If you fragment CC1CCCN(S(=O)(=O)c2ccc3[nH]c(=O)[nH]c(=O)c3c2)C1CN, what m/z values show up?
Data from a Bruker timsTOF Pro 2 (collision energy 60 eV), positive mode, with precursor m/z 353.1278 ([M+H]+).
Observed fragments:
Major [> 30 %]:
106.030 161.035
Moderate [5–30 %]:
98.097 105.046 112.113 133.040 134.025 177.030
Collision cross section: 200.2
